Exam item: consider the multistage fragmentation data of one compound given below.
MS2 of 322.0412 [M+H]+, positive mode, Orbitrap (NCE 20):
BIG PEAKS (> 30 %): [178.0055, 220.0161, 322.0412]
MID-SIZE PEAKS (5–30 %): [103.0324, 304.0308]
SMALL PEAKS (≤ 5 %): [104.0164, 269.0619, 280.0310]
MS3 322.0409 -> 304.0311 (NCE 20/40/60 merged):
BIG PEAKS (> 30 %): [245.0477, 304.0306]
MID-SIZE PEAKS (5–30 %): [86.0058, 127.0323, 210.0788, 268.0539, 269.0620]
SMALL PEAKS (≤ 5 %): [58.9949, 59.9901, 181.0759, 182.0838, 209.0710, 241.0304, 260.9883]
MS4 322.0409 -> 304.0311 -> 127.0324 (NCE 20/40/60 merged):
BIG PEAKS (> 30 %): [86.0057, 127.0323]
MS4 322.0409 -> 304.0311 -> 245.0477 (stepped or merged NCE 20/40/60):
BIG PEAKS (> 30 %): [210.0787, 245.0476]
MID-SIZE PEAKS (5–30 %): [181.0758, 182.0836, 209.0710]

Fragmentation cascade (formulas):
C14H13ClN3O2S+ -(H2O)-> C14H11ClN3OS+ -(CHNS)-> C13H10ClN2O+
formula: C14H12ClN3O2S
smiles: Cc1onc(-c2ccccc2Cl)c1C(=O)NC1=NCCS1
name: 3-(2-chlorophenyl)-N-(4,5-dihydro-1,3-thiazol-2-yl)-5-methyl-1,2-oxazole-4-carboxamide
